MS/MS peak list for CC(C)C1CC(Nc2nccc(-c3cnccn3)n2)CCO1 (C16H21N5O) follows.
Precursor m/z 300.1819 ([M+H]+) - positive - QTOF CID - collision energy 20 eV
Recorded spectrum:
tall (>30%): m/z 174.078 / 300.183
medium (5-30%): m/z 109.102 / 127.112 / 200.094 / 212.094 / 230.105
short (<5%): m/z 97.102
